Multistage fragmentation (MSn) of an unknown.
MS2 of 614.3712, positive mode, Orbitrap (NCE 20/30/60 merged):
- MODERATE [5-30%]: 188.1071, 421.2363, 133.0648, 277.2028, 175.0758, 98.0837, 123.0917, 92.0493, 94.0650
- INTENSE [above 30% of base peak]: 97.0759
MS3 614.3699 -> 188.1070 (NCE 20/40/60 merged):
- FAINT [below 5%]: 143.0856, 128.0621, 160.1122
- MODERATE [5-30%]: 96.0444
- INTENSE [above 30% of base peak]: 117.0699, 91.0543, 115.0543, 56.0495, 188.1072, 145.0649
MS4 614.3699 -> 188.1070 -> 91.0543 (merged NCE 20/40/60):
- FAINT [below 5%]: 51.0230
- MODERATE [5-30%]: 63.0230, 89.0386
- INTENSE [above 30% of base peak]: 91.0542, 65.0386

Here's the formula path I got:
C36H48N5O4+ -(C24H34N4O3)-> C12H14NO+ -(C5H7NO)-> C7H7+
ADDUCT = [M+H]+
FORMULA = C36H47N5O4
NAME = indinavir
SMILES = CC(C)(C)NC(=O)C1CN(Cc2cccnc2)CCN1CC(O)CC(Cc1ccccc1)C(=O)NC1c2ccccc2CC1O
